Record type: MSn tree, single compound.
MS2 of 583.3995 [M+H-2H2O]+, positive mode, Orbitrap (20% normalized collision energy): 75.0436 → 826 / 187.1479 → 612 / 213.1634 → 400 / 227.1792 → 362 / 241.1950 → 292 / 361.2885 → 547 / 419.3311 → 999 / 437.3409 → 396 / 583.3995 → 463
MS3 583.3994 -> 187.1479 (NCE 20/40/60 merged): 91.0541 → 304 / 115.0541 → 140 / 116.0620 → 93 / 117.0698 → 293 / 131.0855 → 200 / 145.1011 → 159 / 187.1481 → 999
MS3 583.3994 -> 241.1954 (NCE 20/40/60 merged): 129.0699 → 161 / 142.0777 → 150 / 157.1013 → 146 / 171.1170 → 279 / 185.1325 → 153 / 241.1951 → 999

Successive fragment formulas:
C36H55O6+ -(C22H36O6)-> C14H19+
C36H55O6+ -(C18H30O6)-> C18H25+
{"formula": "C36H58O8", "class": "Prenol lipids", "np_class": "Terpenoids / Triterpenoids / Oleanane triterpenoids", "smiles": "CC1(CO)C(OC2OC(C)C(O)C(O)C2O)CCC2(C)C1CCC1(C)C2C=CC23OCC4(CCC(C)(C)CC42)C(O)CC13C", "main_family": "Apiaceae"}
